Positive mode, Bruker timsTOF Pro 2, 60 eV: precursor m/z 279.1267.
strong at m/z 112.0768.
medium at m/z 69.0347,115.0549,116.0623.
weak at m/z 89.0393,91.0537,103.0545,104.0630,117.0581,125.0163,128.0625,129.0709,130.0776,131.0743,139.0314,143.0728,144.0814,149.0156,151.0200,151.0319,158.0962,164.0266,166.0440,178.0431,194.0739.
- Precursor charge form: [M+H]+
- Formula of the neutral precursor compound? C15H19ClN2O
- Give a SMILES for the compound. O=C(NCCN1CCc2c(Cl)cccc2C1)C1CC1
